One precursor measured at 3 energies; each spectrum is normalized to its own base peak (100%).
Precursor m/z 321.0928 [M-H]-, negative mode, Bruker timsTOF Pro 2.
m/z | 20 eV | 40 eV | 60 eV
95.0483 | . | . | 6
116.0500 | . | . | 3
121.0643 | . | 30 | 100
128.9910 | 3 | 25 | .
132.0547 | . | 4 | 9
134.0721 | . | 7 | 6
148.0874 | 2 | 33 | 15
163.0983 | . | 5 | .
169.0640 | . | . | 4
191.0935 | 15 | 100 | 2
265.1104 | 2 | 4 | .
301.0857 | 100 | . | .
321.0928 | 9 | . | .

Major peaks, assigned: 301.0857 C15H14ClN4O-, 191.0935 C9H11N4O-, 148.0874 C8H10N3-, 128.9910 C6H3ClF-. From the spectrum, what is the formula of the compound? C15H16ClFN4O. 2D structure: Cc1nc(C2CCCCN2C(=O)c2cccc(Cl)c2F)n[nH]1.
